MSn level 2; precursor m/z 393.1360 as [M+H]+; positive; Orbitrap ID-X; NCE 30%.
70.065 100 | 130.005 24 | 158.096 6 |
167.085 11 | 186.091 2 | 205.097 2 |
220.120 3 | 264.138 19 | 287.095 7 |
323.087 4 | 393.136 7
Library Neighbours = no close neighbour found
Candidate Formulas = C14H22F5N2O3P (-0.2 ppm), C18H22Cl2N6 (+1.1 ppm), C23H21ClN2O2 (-1.1 ppm), C13H27ClF2N4OS2 (+1.1 ppm), C19H22FN2O4P (-3.6 ppm); 76 CHNOPSFCl formulas within 5 ppm
Formula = C23H21ClN2O2
Precursor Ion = C23H22ClN2O2+
Diagnostic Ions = 70.065 = pyrrolinium (proline/pyrrolidine immonium)
Smiles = O=C(C(c1ccccc1)c1ccccc1)N1CCC(Oc2ccncc2Cl)C1
